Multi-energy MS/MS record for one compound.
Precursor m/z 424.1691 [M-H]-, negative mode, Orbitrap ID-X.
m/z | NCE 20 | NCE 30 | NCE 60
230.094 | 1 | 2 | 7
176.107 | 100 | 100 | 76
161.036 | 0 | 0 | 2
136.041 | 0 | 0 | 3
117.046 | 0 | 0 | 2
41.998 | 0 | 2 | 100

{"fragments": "41.998 CNO-", "formula": "C23H27N3O3S", "smiles": "CC(C)(C)c1ccc(C(=O)NC(=S)Nc2ccccc2C(=O)N2CCOCC2)cc1", "name": "4-tert-butyl-N-{[2-(morpholin-4-ylcarbonyl)phenyl]carbamothioyl}benzamide"}
